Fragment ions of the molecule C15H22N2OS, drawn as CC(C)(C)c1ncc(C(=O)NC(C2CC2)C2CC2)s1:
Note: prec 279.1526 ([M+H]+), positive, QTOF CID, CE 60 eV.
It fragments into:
Ion m/z, rel_int, assignment
77.0388, 6, C6H5+
84.9984, 2, C3H3NS+
86.0064, 100, C3H4NS+
91.0548, 3, C7H7+
93.0572, 2, C6H7N+
93.0700, 3, C7H9+
98.0059, 3, 
99.0265, 3, 
108.0822, 3, C7H10N+
112.0220, 74, 
126.0379, 58, C6H8NS+
129.0121, 11, C4H5N2OS+
140.0533, 8, C7H10NS+
141.0612, 9, C7H11NS+
142.0690, 9, C7H12NS+
154.0322, 2, C7H8NOS+
155.0280, 50, 
169.0437, 36, C7H9N2OS+
170.0510, 19, C7H10N2OS+
185.0746, 4, C8H13N2OS+
Ion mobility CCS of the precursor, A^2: 173.4
